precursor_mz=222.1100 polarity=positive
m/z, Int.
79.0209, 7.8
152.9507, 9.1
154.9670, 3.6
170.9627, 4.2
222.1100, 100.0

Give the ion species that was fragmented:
[M+Na]+
State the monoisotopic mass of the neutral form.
199.1208
What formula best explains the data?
C10H17NO3
Instrument:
Orbitrap ID-X
CE:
merged NCE 20/30/60
